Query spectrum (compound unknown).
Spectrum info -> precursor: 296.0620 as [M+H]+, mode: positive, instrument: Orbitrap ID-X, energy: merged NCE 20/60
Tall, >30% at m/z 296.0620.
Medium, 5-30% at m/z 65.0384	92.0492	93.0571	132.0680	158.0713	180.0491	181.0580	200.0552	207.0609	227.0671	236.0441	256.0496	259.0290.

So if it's [M+H]+, the molecule itself is 296.0620 - 1.0073 = 295.0547 Da.
Formula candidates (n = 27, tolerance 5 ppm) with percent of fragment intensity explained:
C11H7F6N3 +1.0 ppm, 81%
C8H11F2N5O3S -1.2 ppm, 83%
C10H9N5O6 -1.9 ppm, 75%
C16H7F2N3O -3.4 ppm, 74%
C11H13N5OS2 -4.8 ppm, 74%
Coverage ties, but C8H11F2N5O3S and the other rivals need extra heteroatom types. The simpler C11H7F6N3 is right (+1.0 ppm; RDBE 7).
Fragment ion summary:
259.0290 C11H4F5N2+, loss of FH4N
256.0496 C11H6F4N3+, loss of F2H2
236.0441 C11H5F3N3+, loss of F3H3
227.0671 C10H8F3N3+, loss of CF3
207.0609 C10H7F2N3+, loss of CHF4
158.0713 C9H8N3+, loss of C2F6
93.0571 C6H7N+, loss of C5HF6N2
92.0492 C6H6N+, loss of C5H2F6N2
Q: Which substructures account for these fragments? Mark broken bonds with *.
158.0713 *c1cc(*)n(-c2ccc(N)cc2)n1
93.0571 *c1ccc(N)cc1
92.0492 *c1ccc(N)cc1
Structure: Nc1ccc(-n2nc(C(F)(F)F)cc2C(F)(F)F)cc1 (C11H7F6N3).
